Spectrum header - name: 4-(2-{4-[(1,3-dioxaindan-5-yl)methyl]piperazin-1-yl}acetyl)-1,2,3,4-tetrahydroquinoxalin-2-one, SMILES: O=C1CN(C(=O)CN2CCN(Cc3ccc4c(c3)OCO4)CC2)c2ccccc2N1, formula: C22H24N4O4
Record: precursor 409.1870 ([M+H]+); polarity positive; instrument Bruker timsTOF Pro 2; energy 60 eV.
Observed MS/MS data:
77.0389 (14)
79.0546 (6)
105.0340 (6)
135.0446 (100)
Ion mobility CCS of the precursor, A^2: 194.8
